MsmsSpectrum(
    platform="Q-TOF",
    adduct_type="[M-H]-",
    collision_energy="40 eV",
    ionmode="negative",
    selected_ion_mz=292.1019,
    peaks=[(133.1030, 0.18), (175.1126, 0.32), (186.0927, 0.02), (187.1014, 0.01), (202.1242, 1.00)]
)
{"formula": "C15H19NO3S", "smiles": "CC(C)(C)c1ccc(C(=O)N2CSCC2C(=O)O)cc1"}
